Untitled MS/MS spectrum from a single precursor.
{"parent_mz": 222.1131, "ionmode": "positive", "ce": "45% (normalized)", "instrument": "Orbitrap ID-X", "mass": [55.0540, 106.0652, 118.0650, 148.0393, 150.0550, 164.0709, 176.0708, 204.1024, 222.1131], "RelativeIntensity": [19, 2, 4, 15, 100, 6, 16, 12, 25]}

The [M+H]+ assignment implies a neutral mass of 222.1131 - 1.0073 = 221.1058 Da.
The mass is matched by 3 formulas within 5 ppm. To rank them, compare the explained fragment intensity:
C12H15NO3 +2.9 ppm, 100%
C9H16FNO4 -2.3 ppm, 18%
C10H17F2NS +3.8 ppm, 11%
Formula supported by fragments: C12H15NO3, +2.9 ppm, RDBE 6.
Annotated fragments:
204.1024 C12H14NO2+, loss of water (H2O)
176.0708 C10H10NO2+, loss of C2H6O
164.0709 C9H10NO2+, loss of C3H6O
150.0550 C8H8NO2+, loss of C4H8O
148.0393 C8H6NO2+, loss of C4H10O
118.0650 C8H8N+, loss of C4H8O3
55.0540 C4H7+, loss of C8H9NO3
The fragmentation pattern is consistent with O=C(O)c1ccc(N2CCC(O)CC2)cc1, formula C12H15NO3.
